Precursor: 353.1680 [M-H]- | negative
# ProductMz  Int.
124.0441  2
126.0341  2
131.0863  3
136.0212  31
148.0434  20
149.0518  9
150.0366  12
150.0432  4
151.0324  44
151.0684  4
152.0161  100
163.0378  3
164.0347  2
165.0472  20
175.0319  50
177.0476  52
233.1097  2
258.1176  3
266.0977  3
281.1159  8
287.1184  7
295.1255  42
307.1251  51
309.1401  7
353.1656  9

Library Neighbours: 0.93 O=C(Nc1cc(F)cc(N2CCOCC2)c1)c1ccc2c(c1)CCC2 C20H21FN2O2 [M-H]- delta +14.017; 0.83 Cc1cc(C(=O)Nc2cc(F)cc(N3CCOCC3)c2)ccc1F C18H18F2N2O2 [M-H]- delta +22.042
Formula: C21H23FN2O2
Smiles: O=C(Nc1cc(F)cc(N2CCOCC2)c1)c1ccc2c(c1)CCCC2
Name: N-[3-fluoro-5-(morpholin-4-yl)phenyl]-5,6,7,8-tetrahydronaphthalene-2-carboxamide
Instrument: Bruker timsTOF Pro 2
Collision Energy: 60 eV
Ccs: 198.4
